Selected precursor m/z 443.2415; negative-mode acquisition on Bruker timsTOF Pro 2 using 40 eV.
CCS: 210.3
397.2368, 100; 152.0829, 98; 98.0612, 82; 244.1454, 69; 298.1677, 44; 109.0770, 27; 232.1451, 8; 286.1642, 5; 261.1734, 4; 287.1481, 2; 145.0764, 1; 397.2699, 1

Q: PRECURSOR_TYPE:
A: [M+HCOO]-
Q: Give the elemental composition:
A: C21H30N6O2
Q: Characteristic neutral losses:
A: CH2O2 (formic acid from the adduct) to 397.2368
Q: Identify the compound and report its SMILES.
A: Cn1cncc1C1CN(C(=O)c2cnn(C(C)C)c2)CC1CNC(=O)C1(C)CC1
